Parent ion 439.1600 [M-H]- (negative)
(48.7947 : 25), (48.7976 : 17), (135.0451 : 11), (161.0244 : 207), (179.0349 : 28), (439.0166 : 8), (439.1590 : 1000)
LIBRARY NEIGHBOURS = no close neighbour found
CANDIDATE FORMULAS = C21H28O10 (-2.2 ppm), C12H30FN4O10P (-2.5 ppm), C18H28F4N4S2 (-4.3 ppm); 112 CHNOPSFCl formulas within 5 ppm
FORMULA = C21H28O10
NP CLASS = Shikimates and Phenylpropanoids / Phenylpropanoids (C6-C3)
GROUPS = ester; phenol; alcohol; glycoside; benzene ring
NAME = Grandidentoside
SMILES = O=C(C=Cc1ccc(O)c(O)c1)OC1C(OC2CCCCC2O)OC(CO)C(O)C1O
REPORTED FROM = Populus grandidentata
INSTRUMENT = Orbitrap ID-X
COLLISION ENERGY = NCE 20
